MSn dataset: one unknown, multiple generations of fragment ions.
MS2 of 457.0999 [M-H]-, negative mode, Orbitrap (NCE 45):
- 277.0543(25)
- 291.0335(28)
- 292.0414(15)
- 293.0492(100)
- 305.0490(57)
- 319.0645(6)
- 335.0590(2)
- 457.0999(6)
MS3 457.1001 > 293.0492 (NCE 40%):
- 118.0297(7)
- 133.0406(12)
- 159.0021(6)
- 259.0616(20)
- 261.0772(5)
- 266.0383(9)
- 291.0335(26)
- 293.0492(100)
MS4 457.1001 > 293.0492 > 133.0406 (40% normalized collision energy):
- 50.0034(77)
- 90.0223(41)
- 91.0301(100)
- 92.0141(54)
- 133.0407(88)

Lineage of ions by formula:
C21H21N4O4S2- -(C6H12O3S)-> C15H9N4OS-
Which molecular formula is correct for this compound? C21H22N4O4S2. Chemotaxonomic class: Diazanaphthalenes / Benzodiazines. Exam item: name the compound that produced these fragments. RIP2 kinase inhibitor 1. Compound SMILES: n1csc2ccc(Nc3ncnc4cc(OCCO)c(S(=O)(=O)C(C)(C)C)cc34)cc12.
